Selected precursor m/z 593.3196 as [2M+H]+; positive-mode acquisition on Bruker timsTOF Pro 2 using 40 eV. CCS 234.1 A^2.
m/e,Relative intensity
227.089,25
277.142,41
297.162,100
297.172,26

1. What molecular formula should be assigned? C15H24N2O2S
2. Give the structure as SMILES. CC(C)CN(CC(C)(C)C)C(=O)c1ccc(C(N)=O)s1
3. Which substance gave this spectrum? N2-(2,2-dimethylpropyl)-N2-(2-methylpropyl)thiophene-2,5-dicarboxamide
